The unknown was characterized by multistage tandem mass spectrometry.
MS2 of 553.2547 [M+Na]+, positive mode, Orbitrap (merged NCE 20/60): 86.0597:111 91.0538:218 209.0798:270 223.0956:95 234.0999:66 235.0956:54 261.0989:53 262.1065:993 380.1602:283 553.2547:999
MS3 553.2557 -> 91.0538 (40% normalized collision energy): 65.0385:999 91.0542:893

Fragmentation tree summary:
C30H30N10Na+ -(C23H23N10Na)-> C7H7+
{"formula": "C30H30N10", "smiles": "c1ccccc1Cn1cc(CN(Cc2cn(Cc3ccccc3)nn2)Cc2cn(Cc3ccccc3)nn2)nn1"}
